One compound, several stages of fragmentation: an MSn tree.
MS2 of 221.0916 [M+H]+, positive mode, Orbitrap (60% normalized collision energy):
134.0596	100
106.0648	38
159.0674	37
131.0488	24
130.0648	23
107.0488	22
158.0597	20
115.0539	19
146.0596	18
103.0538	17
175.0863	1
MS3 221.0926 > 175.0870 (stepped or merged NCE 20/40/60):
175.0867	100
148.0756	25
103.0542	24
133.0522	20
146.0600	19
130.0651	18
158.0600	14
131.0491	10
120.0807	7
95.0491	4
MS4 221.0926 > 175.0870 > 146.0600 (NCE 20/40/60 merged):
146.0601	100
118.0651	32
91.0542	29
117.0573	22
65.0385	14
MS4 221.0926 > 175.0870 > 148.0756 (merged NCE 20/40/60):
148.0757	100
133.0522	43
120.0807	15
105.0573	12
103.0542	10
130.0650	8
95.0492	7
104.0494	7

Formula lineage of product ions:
C11H13N2O3+ -(CH2O2)-> C10H11N2O+ -(CH3N)-> C9H8NO+
C11H13N2O3+ -(CH2O2)-> C10H11N2O+ -(CHN)-> C9H10NO+
{"formula": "C11H12N2O3", "class": "Organoheterocyclic compounds > Indoles and derivatives > Tryptamines and derivatives", "name": "5-hydroxy-L-tryptophan", "smiles": "[nH]1cc(CC(N)C(=O)O)c2cc(O)ccc12"}
